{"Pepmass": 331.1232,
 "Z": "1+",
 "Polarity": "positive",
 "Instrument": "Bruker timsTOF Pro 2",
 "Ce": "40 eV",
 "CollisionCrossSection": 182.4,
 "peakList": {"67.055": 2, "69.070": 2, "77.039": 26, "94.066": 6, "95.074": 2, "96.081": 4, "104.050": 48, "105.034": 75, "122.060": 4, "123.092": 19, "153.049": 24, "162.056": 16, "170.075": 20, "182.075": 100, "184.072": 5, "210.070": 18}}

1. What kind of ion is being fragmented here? [M+H]+
2. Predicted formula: C16H18N4O2S
3. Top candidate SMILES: O=C(CSc1nnc(C2CCCC2)[nH]1)NC(=O)c1ccccc1
